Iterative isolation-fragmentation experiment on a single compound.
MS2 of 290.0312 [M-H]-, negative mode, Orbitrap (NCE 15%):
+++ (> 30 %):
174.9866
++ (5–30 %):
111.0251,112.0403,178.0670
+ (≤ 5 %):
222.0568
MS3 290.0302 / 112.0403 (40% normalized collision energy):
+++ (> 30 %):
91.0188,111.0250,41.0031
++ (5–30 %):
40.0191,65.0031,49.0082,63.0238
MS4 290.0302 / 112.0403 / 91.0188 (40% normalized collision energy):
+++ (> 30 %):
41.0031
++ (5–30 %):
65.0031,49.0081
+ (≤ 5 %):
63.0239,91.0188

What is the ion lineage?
C11H10F2NO4S-, minus C6H4F2O2S gives C5H6NO2-
1. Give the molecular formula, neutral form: C11H11F2NO4S
2. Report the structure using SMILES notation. O=C(O)C1CCCN1S(=O)(=O)c1c(F)cccc1F
3. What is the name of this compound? (2R)-1-(2,6-difluorobenzenesulfonyl)pyrrolidine-2-carboxylic acid
